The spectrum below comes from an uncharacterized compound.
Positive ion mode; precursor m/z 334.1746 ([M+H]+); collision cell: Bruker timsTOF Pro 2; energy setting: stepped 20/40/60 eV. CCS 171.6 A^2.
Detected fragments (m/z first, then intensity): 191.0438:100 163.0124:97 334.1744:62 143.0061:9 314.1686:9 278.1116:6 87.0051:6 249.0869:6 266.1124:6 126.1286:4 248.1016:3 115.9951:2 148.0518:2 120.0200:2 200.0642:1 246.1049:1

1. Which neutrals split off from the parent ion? FH (hydrogen fluoride) to 314.1686
2. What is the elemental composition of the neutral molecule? C15H22F3N3O2
3. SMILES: CCn1cc(C(=O)N2CCCOC(C(C)C)C2)c(C(F)(F)F)n1
4. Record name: 4-[1-ethyl-3-(trifluoromethyl)-1H-pyrazole-4-carbonyl]-2-(propan-2-yl)-1,4-oxazepane
